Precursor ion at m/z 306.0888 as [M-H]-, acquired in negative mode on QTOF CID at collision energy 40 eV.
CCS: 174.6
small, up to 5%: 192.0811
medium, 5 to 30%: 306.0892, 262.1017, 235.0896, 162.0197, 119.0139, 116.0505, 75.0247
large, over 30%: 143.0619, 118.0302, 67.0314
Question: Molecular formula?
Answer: C17H13N3O3
Question: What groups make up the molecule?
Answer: carboxylic acid; amide; benzene ring; pyrazole
Question: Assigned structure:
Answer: O=C(O)c1ccc(NC(=O)c2cccc(-n3cccn3)c2)cc1
